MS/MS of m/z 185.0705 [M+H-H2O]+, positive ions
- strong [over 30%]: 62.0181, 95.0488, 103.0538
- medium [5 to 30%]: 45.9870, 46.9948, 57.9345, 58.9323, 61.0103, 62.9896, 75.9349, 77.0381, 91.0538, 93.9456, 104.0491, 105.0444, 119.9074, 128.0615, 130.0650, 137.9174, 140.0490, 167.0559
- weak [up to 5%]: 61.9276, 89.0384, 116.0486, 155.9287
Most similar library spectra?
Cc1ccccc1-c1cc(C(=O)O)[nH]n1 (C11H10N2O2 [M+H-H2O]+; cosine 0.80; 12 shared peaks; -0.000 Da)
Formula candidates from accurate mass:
C8H14ClF3 (+0.9 ppm), C6H11ClN6 (+2.1 ppm), C11H10N2O2 (-2.2 ppm), C6H10F4N2O (+4.3 ppm)
Which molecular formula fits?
C11H10N2O2
What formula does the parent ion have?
C11H9N2O+
Product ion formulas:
140.0490 C10H6N+; 77.0381 C6H5+
Peaks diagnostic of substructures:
77.0381 = phenyl
Candidate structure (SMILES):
Cc1c(-c2ccccc2)n[nH]c1C(=O)O
Instrument:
Orbitrap ID-X
Collision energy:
NCE 60%
